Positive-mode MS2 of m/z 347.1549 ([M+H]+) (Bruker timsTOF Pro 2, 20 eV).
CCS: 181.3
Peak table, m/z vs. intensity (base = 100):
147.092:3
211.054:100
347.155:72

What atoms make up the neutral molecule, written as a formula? C17H22N4O2S
2D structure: Cn1nc2c(c1S(=O)(=O)N1CCC(c3ccccn3)C1)CCCC2
